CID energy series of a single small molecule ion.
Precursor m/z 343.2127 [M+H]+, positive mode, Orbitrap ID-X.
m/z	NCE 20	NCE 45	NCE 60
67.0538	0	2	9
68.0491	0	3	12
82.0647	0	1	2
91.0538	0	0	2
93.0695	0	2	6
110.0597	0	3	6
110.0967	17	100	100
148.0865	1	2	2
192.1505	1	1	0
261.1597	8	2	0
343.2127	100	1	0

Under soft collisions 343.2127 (C19H27N4O2+) leads; under hard collisions 110.0967 (C7H12N+) leads.
1. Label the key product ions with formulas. 110.0967 C7H12N+, 68.0491 C4H6N+
2. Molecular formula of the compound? C19H26N4O2
3. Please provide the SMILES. Cc1cnn(C2CC3CCC(C2)N3C(=O)CCc2c(C)noc2C)c1
